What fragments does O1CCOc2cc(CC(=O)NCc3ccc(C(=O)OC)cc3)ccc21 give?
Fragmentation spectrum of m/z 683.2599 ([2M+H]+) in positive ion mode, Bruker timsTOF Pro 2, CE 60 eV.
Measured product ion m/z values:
{"mz_array": [342.1348, 310.1083, 297.1126, 293.0821, 265.0870, 166.0876, 149.0604, 121.0652], "intensity_array": [6, 13, 2, 4, 2, 8, 100, 5], "assignment": ["C19H20NO5+", "C18H16NO4+", "C18H17O4+", "C18H13O4+", "C17H13O3+", "C9H12NO2+", "C9H9O2+", "C8H9O+"]}
